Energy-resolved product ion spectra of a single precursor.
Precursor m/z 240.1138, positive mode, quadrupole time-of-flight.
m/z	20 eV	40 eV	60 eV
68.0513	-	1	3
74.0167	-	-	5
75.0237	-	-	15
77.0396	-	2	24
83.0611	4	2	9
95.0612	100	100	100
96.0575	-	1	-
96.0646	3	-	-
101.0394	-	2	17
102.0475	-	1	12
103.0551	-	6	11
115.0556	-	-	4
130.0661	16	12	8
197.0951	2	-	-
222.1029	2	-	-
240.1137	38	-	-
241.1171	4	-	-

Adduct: [M+H]+
Fragments: 130.0661 C9H8N+, 103.0551 C8H7+, 102.0475 C8H6+, 101.0394 C8H5+, 95.0612 C5H7N2+, 77.0396 C6H5+, 75.0237 C6H3+
Formula: C14H13N3O
Smiles: C#Cc1cccc(NC(=O)Cn2cc(C)cn2)c1
Name: N-(3-ethynylphenyl)-2-(4-methyl-1H-pyrazol-1-yl)acetamide
